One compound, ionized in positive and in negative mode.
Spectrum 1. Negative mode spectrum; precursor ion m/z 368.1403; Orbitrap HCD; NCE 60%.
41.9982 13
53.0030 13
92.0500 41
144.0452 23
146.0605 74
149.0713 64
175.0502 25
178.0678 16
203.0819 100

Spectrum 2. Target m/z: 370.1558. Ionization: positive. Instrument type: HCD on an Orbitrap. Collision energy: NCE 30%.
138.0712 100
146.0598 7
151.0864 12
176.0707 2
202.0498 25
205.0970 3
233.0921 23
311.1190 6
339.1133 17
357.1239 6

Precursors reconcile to 369.1476 from 368.1403 as [M-H]-; 369.1485 from 370.1558 as [M+H]+.
Formula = C20H20FN3O3
Fragments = from the [M-H]- precursor, 203.0819 C11H11N2O2-, 175.0502 C9H7N2O2-, 149.0713 C8H9N2O-, 146.0605 C9H8NO-, 92.0500 C6H6N-
Smiles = CNC(=O)c1cccc(NC(=O)C2CC(=O)N(c3ccc(F)c(C)c3)C2)c1
